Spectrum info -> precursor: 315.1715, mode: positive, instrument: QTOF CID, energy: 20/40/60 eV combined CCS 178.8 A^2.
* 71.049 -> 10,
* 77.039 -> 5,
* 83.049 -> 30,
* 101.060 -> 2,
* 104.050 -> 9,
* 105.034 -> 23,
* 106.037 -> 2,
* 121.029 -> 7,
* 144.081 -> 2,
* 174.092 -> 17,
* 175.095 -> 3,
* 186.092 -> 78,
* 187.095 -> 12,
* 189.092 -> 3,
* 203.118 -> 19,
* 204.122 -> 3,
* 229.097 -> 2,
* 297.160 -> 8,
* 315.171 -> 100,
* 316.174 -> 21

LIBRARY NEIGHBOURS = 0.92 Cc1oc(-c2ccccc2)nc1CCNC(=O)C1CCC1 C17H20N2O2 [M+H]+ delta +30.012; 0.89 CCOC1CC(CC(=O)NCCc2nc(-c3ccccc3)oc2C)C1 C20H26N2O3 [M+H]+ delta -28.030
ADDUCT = [M+H]+
NEUTRAL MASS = 314.1630
FORMULA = C18H22N2O3
NAME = N-[2-(5-methyl-2-phenyl-1,3-oxazol-4-yl)ethyl]-2-(oxolan-2-yl)acetamide
SMILES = Cc1oc(-c2ccccc2)nc1CCNC(=O)CC1CCCO1
